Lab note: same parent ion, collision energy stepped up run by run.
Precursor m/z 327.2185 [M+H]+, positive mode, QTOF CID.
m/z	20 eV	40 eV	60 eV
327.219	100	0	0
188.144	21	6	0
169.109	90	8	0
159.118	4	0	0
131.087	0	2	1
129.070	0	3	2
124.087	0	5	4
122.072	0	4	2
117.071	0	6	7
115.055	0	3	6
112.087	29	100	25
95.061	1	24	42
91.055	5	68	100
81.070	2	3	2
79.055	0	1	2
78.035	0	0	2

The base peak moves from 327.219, C19H27N4O+, at the lowest energy to 91.055, C7H7+, at the highest.
FRAGMENTS: 188.144 C13H18N+, 169.109 C7H13N4O+, 112.087 C5H10N3+, 95.061 C5H7N2+, 91.055 C7H7+
FORMULA: C19H26N4O
SMILES: C(c1ccccc1)C1CCCC1NCC(=O)Nc1c(C)n[nH]c1C
